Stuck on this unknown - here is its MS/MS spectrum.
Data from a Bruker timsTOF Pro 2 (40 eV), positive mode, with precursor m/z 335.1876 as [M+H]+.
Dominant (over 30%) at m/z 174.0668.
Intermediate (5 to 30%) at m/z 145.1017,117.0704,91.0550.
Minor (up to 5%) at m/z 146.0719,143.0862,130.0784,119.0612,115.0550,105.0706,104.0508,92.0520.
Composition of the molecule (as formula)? C20H22N4O. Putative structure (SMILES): Cn1ncc(C(=O)NCC2(Cc3ccccc3)CC2)c1-n1cccc1. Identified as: N-[(1-benzylcyclopropyl)methyl]-1-methyl-5-(1H-pyrrol-1-yl)-1H-pyrazole-4-carboxamide.
